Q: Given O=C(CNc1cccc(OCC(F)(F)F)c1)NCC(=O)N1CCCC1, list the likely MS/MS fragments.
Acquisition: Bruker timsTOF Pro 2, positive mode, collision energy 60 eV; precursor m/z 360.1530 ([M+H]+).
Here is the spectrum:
66.047  6, 72.081  71, 77.039  3, 84.081  5, 92.050  3, 93.058  51, 107.050  3, 111.025  2, 120.045  6, 121.053  60, 129.103  23, 176.045  13, 204.064  100
CCS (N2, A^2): 177.6
